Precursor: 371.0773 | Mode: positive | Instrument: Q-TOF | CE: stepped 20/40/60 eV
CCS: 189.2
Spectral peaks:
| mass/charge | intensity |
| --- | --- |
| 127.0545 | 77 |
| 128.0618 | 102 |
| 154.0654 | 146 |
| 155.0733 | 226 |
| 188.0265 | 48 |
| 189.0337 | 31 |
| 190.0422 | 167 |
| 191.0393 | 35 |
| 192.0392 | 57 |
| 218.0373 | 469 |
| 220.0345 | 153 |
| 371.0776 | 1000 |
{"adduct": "[M+H]+", "formula": "C17H14ClF3N2O2", "smiles": "O=C(c1cncc(-c2ccc(Cl)cc2)c1)N1CCC(O)(C(F)(F)F)C1"}
